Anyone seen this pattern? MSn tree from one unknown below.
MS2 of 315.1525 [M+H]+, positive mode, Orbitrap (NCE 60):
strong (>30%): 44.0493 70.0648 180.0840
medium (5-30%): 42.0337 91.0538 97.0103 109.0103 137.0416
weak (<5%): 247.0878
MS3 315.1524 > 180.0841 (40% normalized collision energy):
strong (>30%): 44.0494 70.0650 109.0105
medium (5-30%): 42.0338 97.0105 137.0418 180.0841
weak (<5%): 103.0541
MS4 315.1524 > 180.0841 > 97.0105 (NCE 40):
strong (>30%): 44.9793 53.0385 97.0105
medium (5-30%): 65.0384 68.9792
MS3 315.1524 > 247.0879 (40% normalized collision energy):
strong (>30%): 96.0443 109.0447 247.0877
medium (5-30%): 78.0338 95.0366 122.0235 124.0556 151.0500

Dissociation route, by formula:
C18H23N2OS+ -(C8H9NO)-> C10H14NS+ -(C5H9N)-> C5H5S+
Formula: C18H22N2OS
Smiles: O=C(CN1CCC(c2cccs2)CC1)NCc1ccccc1
